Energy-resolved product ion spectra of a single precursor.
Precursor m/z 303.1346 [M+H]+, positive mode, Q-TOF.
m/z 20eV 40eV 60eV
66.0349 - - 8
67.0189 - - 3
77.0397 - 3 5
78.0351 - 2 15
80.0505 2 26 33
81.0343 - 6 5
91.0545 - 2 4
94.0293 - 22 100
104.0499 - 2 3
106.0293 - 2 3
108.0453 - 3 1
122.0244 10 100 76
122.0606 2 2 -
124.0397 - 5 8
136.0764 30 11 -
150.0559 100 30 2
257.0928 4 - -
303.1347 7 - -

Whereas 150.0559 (C8H8NO2+) is the most intense fragment under gentle conditions, 94.0293 (C5H4NO+) prevails under harsh ones.
{"fragments": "150.0559 C8H8NO2+, 136.0764 C8H10NO+, 122.0244 C6H4NO2+, 94.0293 C5H4NO+, 80.0505 C5H6N+, 78.0351 C5H4N+", "formula": "C16H18N2O4", "smiles": "CCOc1cccc(COC(=O)c2cccnc2OCC)n1"}
